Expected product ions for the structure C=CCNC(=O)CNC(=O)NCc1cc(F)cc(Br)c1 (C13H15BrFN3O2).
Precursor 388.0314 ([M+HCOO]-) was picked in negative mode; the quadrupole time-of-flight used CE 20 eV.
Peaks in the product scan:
- HIGH (30-100%): 342.026 [C13H14BrFN3O2-], 284.968 [C10H7BrFN2O2-], 113.071 [C5H9N2O-]
- MID (5-30%): 227.947 [C8H4BrFNO-], 139.051 [C6H7N2O2-]
Ion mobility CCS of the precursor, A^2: 180.2
